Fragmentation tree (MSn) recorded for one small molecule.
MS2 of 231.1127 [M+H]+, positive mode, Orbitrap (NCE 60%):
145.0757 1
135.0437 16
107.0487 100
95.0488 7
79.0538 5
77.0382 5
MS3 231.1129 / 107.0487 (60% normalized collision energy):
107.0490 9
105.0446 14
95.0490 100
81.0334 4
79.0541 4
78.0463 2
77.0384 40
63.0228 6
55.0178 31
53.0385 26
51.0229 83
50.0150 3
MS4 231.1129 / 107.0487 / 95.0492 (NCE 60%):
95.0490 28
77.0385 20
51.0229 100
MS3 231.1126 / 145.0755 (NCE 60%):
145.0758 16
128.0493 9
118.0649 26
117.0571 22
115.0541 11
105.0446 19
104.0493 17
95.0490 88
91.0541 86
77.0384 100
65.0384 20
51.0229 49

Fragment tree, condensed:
C13H15N2O2+, minus C6H8N2O gives C7H7O+, minus C gives C6H7O+
FORMULA	C13H14N2O2
SMILES	Cc1cc(C)n(Cc2ccc(C(=O)O)cc2)n1
